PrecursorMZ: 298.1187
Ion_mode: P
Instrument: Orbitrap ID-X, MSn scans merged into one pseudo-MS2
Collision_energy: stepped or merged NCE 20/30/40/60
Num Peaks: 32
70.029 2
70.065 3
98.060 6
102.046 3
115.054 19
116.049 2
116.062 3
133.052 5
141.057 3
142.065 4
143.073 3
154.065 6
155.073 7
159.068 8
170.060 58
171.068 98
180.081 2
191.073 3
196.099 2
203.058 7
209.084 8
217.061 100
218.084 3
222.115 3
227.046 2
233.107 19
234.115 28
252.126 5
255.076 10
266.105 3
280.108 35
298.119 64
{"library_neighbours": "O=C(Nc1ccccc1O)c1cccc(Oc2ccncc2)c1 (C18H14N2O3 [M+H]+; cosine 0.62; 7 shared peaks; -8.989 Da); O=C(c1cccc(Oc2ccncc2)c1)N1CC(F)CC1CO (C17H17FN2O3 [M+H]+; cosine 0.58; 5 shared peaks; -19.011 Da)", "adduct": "[M+H]+", "neutral_mass": "297.1113", "formula": "C16H15N3O3", "precursor_ion": "C16H16N3O3+", "neutral_losses": "H2O (water) to 280.108", "groups": "ketone, nitro, benzene ring, pyridine", "smiles": "CN(C)C=CC(=O)c1ccnc(-c2ccc([N+](=O)[O-])cc2)c1"}
